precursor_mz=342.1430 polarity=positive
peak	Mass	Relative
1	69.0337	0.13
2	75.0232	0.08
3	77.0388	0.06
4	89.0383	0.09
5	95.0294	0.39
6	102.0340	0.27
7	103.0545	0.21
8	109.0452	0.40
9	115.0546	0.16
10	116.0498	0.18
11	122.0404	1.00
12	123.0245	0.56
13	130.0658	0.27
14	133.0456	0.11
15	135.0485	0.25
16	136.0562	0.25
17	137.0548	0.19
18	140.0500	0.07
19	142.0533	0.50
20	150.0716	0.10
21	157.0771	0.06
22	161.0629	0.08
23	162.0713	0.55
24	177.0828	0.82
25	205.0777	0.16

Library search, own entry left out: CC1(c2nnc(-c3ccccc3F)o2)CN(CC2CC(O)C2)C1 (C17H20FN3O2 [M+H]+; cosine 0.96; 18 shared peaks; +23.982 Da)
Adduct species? [M+H]+
Neutral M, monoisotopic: 341.1351
Candidate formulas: C16H18F3N3O2 (+1.8 ppm), C12H20N7O3P (-2.3 ppm), C15H24N3O2PS (+8.9 ppm); 56 CHNOPSFCl formulas within 10 ppm
Predicted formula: C16H18F3N3O2
Anyone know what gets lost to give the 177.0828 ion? C6H9F2NO2
Give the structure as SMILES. FC(F)COCCN1CC(C)(c2nnc(-c3ccccc3F)o2)C1
Compound: 2-{1-[2-(2,2-difluoroethoxy)ethyl]-3-methylazetidin-3-yl}-5-(2-fluorophenyl)-1,3,4-oxadiazole
MS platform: Bruker timsTOF Pro 2
CE: 60 eV
Collision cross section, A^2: 178.8
